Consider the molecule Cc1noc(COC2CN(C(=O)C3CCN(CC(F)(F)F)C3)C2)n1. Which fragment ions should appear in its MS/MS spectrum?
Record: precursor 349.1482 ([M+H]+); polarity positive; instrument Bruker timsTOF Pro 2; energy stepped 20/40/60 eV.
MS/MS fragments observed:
strong (>30%): 110.022 152.069 349.149
medium (5-30%): 83.011 150.053 170.093 180.064 197.091 308.122
weak (<5%): 97.040 162.053 280.128
